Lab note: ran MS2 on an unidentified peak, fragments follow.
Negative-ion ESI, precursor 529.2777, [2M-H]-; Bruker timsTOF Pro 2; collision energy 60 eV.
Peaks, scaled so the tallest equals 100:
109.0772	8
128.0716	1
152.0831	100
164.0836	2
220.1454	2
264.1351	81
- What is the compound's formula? C13H19N3O3
- Best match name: 1-({[5-(propan-2-yl)-1H-pyrazol-3-yl]formamido}methyl)cyclobutane-1-carboxylic acid
- Annotated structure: CC(C)c1cc(C(=O)NCC2(C(=O)O)CCC2)n[nH]1
